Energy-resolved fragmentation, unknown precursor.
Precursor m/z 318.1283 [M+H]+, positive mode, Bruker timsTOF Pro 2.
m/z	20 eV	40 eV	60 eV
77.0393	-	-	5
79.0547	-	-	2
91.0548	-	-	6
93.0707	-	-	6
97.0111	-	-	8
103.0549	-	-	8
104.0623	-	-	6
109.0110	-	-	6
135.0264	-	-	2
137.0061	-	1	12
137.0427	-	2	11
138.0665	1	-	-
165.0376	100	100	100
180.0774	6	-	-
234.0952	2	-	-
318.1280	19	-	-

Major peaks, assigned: 165.0376 C9H9OS+; 137.0427 C8H9S+; 137.0061 C7H5OS+
Composition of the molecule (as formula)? C16H19N3O2S
Putative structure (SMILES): C1CCCc2cc(C(=O)N3CCCC3c3noc(C)n3)sc21
Compound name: 5-methyl-3-[1-(4,5,6,7-tetrahydro-1-benzothiophene-2-carbonyl)pyrrolidin-2-yl]-1,2,4-oxadiazole
